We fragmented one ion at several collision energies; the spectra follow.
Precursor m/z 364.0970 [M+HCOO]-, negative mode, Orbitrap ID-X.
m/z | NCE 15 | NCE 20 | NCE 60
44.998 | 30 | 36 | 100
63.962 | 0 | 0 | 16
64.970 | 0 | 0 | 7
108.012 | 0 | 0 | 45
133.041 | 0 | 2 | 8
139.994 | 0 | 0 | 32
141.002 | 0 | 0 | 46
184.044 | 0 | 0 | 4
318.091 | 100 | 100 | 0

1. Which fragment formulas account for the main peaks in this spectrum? 318.091 C15H16N3O3S-; 141.002 C6H5O2S-; 139.994 C6H4O2S-; 108.012 C2H6NO2S-; 63.962 O2S-
2. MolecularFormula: C15H17N3O3S
3. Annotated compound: 4-(dimethylsulfamoyl)-N-(pyridin-2-ylmethyl)benzamide
4. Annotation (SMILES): CN(C)S(=O)(=O)c1ccc(C(=O)NCc2ccccn2)cc1
